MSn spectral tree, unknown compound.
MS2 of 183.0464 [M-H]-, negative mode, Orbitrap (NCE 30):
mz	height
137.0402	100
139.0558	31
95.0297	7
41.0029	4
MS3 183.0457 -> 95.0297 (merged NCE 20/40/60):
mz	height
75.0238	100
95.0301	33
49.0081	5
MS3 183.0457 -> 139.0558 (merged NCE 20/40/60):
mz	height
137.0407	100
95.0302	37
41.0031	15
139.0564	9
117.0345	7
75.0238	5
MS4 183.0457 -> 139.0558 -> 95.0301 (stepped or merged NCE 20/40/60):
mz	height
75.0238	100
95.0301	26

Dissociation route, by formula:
C9H8FO3- -(C3H4O3)-> C6H4F-
C9H8FO3- -(CO2)-> C8H8FO- -(C2H4O)-> C6H4F-
Question: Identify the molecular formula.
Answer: C9H9FO3
Question: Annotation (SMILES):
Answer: CC(O)(C(=O)O)c1ccc(F)cc1
